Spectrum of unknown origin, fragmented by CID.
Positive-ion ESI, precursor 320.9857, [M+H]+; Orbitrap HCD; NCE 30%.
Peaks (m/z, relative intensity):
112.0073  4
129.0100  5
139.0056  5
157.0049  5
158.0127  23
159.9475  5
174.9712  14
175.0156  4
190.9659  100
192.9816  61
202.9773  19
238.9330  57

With [M+H]+ as the ion type, we get M = 320.9857 - 1.0073 = 319.9784.
5 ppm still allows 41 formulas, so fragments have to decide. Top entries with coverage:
C10H10ClN2O4PS -1.0 ppm, 100%
C11H10Cl2N2O3S -1.5 ppm, 100%
C7H8ClF2N2O6P +2.4 ppm, 81%
C7H11ClFN2O5PS -4.6 ppm, 100%
Rather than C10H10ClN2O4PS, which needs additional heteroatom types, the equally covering C11H10Cl2N2O3S is selected (-1.5 ppm, RDBE 7).
Working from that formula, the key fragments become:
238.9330 C7H5Cl2O3S+, loss of C4H6N2
174.9712 C7H5Cl2O+, loss of C4H6N2O2S
159.9475 C6H2Cl2O+, loss of C5H9N2O2S
Record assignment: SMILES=COc1cc(Cl)c(S(=O)(=O)n2ccc(C)n2)cc1Cl; formula=C11H10Cl2N2O3S
